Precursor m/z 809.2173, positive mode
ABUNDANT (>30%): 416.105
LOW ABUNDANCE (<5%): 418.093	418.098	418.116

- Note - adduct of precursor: [2M+Na]+
- Molecular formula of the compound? C21H19N3O3S
- Molecular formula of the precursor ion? C42H38N6NaO6S2+
- Which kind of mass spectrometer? Bruker timsTOF Pro 2
- Which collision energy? 40 eV
- CCS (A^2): 281.2
